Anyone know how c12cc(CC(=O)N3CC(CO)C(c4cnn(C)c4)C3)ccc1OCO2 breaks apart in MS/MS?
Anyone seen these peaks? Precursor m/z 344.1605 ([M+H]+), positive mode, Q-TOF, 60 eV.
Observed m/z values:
big peaks (30-100%):
135.045 [C8H7O2+]
mid-size peaks (5-30%):
77.040 [C6H5+] 79.056 [C6H7+] 95.061 [C5H7N2+] 105.034 [C7H5O+] 153.103 [C8H13N2O+]
small peaks (0-5%):
83.061 [C4H7N2+] 94.067 [C6H8N+] 106.066 [C7H8N+] 121.077 [C7H9N2+] 132.069 [C8H8N2+] 135.092 [C8H11N2+]
CCS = 186.6
